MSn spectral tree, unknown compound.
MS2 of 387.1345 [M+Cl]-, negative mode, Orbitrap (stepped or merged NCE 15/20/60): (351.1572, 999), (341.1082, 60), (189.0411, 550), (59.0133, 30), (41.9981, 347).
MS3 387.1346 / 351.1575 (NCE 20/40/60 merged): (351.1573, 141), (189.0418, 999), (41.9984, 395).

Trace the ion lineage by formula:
C18H20ClN6O2-, minus ClH gives C18H19N6O2-
So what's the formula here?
C18H20N6O2
Connectivity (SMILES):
O=C(NCc1nc(-c2ccco2)n[nH]1)N1CCC(c2ccccn2)CC1
